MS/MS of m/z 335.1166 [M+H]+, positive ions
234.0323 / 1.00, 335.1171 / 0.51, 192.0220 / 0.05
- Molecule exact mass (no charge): 334.1084
- Determine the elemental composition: C17H19ClN2O3
- Give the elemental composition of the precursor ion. C17H20ClN2O3+
- What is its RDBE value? 9
- Annotation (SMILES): CCC1(O)CN(C(=O)CCc2ncc(-c3ccc(Cl)cc3)o2)C1
- Instrument: Bruker timsTOF Pro 2
- CE: 20 eV
- CCS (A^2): 185.3
